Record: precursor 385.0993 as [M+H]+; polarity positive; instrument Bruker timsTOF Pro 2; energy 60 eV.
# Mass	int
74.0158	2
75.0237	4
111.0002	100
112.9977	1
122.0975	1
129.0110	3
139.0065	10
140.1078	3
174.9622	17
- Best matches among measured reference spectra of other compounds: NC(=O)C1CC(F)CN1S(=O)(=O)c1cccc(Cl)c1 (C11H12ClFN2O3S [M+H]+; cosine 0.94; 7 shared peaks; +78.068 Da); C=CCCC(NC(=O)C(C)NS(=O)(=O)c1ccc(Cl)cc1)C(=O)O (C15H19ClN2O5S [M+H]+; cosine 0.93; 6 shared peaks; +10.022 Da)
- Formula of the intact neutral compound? C17H21ClN2O4S
- Structure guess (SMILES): CN(CC(=O)N1CC2C3CCC(O3)C2C1)S(=O)(=O)c1ccc(Cl)cc1
